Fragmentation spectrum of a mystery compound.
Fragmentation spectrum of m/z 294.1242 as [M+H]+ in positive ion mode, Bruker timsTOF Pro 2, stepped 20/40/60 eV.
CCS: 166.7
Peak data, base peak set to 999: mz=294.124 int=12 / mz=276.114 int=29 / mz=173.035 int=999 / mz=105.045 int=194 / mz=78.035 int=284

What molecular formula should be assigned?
C17H15N3O2
Predicted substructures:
amide, benzene ring, pyridine, pyrimidine
Canonical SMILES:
Cc1ccc(C)c(NC(=O)c2cnc3ccccn3c2=O)c1
